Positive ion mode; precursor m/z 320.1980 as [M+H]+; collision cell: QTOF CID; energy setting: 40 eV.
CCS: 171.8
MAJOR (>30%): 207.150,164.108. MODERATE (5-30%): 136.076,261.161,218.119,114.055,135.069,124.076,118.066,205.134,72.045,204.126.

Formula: C17H25N3O3
Precursor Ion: C17H26N3O3+
Fragments: 261.161 C15H21N2O2+, 218.119 C13H16NO2+, 207.150 C12H19N2O+, 164.108 C10H14NO+, 136.076 C8H10NO+
Smiles: CCOc1ccccc1N1CCN(C(=O)CCNC(C)=O)CC1
